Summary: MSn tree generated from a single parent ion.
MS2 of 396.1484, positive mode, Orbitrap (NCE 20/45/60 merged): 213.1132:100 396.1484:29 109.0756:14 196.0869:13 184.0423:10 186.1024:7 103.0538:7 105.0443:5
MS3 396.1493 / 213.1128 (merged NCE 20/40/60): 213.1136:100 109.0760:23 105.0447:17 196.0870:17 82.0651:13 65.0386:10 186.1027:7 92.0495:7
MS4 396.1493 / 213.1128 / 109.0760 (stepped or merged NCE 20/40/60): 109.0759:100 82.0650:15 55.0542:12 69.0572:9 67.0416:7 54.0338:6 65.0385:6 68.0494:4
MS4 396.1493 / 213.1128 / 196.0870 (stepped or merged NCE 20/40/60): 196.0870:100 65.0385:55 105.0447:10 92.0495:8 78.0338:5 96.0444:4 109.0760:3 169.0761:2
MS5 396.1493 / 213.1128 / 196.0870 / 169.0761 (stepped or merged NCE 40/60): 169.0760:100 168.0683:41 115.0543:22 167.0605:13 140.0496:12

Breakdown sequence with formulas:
C20H22N5O2S+, minus C8H9NO2S gives C12H13N4+, minus H3N gives C12H10N3+, minus CHN gives C11H9N2+
Q: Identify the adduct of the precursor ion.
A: [M+H]+
Q: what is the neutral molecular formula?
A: C20H21N5O2S
Q: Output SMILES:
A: CC(Nc1nc(-c2cccnc2)nc2c1CCC2)c1cccc(S(N)(=O)=O)c1
